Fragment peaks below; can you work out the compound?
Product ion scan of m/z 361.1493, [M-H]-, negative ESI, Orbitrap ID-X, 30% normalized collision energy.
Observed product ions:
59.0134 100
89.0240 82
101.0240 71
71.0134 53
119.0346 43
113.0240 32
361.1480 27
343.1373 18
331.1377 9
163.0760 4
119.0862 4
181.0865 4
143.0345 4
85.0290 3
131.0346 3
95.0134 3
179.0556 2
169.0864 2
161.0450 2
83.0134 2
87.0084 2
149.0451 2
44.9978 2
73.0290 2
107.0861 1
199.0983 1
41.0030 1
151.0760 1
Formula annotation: C16H26O9. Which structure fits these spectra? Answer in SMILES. CC1=C(COC2OC(CO)C(O)C(O)C2O)C(C(CO)C(=O)O)CC1.
